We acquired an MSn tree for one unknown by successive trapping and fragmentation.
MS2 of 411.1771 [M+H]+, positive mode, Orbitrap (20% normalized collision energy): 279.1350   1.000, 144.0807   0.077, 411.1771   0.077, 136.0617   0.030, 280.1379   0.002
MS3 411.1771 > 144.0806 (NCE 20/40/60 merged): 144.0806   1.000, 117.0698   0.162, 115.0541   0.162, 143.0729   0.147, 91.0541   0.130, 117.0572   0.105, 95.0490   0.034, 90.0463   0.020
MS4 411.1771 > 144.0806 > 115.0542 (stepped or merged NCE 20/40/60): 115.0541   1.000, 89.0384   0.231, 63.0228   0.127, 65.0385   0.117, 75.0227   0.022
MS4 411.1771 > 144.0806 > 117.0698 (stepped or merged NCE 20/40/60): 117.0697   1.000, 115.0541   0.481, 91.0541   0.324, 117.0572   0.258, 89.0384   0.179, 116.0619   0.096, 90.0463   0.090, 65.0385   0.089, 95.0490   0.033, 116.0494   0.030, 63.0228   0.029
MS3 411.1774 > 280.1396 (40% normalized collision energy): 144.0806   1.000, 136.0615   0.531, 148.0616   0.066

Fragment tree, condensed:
C20H23N6O4+ -(C10H13N5O4)-> C10H10N+ -(CH3N)-> C9H7+
C20H23N6O4+ -(C10H13N5O4)-> C10H10N+ -(CHN)-> C9H9+
C20H23N6O4+ -(C8H5NO)-> C12H18N5O3+
1. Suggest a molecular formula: C20H22N6O4
2. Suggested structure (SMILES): OCC1OC(n2cnc3c(NCCc4c[nH]c5ccccc45)ncnc32)C(O)C1O
3. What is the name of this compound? A2AR-agonist-1
